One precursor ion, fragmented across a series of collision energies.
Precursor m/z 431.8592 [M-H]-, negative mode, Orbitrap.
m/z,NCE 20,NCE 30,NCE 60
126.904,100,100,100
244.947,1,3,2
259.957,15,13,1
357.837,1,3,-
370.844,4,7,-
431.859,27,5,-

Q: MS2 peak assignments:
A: 259.957 C8H7INO-, 126.904 I-
Q: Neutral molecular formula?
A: C9H9I2NO3
Q: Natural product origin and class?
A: Amino acids and Peptides; Small peptides
Q: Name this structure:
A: 3,5-Diiodo-L-tyrosine
Q: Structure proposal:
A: NC(Cc1cc(I)c(O)c(I)c1)C(=O)O
